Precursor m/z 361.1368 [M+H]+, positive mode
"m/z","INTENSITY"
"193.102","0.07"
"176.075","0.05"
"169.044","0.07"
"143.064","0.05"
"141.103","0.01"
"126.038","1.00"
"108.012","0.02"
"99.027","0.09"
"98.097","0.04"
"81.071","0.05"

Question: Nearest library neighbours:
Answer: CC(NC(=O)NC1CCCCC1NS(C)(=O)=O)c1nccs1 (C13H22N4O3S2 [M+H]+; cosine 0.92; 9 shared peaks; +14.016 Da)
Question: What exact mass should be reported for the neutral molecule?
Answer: 360.1290
Question: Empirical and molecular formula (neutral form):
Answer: C14H24N4O3S2
Question: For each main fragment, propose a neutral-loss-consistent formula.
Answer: 193.102 C7H17N2O2S+; 176.075 C7H14NO2S+; 169.044 C7H9N2OS+; 143.064 C6H11N2S+; 126.038 C6H8NS+; 98.097 C6H12N+; 81.071 C6H9+
Question: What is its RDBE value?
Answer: 5
Question: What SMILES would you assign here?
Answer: CCc1cnc(CNC(=O)NC2CCCCC2NS(C)(=O)=O)s1
Question: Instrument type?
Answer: Bruker timsTOF Pro 2
Question: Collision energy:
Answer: 40 eV
Question: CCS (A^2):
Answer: 179.6
